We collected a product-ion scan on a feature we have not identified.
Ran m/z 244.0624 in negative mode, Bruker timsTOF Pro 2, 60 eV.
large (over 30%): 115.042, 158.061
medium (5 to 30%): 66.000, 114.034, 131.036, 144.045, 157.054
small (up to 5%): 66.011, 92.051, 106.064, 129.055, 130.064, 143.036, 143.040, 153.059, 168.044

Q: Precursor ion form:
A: [M-H]-
Q: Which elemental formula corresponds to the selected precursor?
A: C13H10NO4-
Q: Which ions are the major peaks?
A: 158.061 C10H8NO-, 157.054 C10H7NO-, 144.045 C9H6NO-, 115.042 C8H5N-, 114.034 C8H4N-
Q: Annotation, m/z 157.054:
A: C10H7NO-
Q: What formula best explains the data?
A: C13H11NO4
Q: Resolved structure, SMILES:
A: CN(C(=O)c1ccco1)c1ccccc1C(=O)O
Q: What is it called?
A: 2-(N-methylfuran-2-amido)benzoic acid
